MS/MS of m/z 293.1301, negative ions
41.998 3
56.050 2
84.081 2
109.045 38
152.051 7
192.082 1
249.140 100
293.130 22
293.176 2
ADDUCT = [M-H]-
FORMULA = C15H19FN2O3
FRAGMENTS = 249.140 C14H18FN2O-; 109.045 C7H6F-
NEUTRAL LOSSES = CO2 (carbon dioxide) to 249.140
SMILES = Cc1cc(C(=O)N2CCCN(CC(=O)O)CC2)ccc1F
INSTRUMENT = Orbitrap ID-X
COLLISION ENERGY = 30% (normalized)
